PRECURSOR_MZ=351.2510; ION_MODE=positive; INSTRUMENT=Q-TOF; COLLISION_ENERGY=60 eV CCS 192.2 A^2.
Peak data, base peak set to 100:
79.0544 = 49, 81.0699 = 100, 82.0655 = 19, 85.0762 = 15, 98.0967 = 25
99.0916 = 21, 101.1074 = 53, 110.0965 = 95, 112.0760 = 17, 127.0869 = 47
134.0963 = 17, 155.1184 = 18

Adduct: [M+H]+
Formula: C17H30N6O2
Smiles: CN1CCN(C(=O)CCNC2CCCCC2n2cc(CO)nn2)CC1
